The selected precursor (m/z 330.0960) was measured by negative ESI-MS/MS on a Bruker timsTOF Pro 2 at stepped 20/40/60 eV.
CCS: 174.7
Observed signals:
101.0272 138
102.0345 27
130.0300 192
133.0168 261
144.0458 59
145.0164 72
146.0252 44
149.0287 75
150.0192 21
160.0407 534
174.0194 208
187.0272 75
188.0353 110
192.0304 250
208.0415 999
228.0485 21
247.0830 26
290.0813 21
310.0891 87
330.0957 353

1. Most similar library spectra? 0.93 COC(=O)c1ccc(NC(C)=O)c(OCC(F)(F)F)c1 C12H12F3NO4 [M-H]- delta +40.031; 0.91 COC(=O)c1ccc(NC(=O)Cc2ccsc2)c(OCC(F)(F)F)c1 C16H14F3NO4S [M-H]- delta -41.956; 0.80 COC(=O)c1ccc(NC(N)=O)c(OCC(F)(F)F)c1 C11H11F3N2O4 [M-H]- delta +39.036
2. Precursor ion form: [M-H]-
3. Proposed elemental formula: C15H16F3NO4
4. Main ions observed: 208.0415 C10H7FNO3-, 192.0304 C9H6NO4-, 174.0194 C9H4NO3-, 160.0407 C9H6NO2-, 130.0300 C8H4NO-
5. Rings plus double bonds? 7
6. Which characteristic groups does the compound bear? ester, amide, methoxy, benzene ring, trifluoromethyl
7. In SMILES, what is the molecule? C1CCC1C(=O)Nc1ccc(C(=O)OC)cc1OCC(F)(F)F
8. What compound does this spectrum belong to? methyl 4-cyclobutaneamido-3-(2,2,2-trifluoroethoxy)benzoate
